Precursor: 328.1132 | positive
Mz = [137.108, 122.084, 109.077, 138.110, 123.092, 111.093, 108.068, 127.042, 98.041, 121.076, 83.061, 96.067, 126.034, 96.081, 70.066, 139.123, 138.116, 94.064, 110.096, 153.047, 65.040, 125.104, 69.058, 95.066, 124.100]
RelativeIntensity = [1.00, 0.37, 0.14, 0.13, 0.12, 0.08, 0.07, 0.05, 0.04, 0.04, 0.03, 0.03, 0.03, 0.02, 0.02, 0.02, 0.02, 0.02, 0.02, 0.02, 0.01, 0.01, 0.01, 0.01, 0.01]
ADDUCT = [M+H]+
FORMULA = C14H18FN3O3S
FRAGMENTS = 123.092 C7H11N2+, 122.084 C7H10N2+, 111.093 C6H11N2+
RDBE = 7
SMILES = CCc1nn(C)c(CC)c1S(=O)(=O)Nc1cc(F)ccc1O
INSTRUMENT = Bruker timsTOF Pro 2
COLLISION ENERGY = 60 eV
CCS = 170.4
